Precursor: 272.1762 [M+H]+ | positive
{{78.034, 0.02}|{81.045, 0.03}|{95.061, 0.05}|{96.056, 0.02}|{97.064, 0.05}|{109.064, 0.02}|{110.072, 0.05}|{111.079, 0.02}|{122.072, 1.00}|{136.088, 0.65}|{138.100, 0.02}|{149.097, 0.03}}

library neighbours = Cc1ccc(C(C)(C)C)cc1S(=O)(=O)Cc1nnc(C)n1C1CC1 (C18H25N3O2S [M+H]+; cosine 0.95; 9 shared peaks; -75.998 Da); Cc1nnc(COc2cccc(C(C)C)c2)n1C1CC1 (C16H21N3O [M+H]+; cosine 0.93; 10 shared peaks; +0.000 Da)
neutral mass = 271.1685
formula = C16H21N3O
precursor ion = C16H22N3O+
smiles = C1(n2c(C)nnc2COc2c(C)ccc(C)c2C)CC1
instrument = Bruker timsTOF Pro 2
collision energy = 40 eV
ccs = 167.6
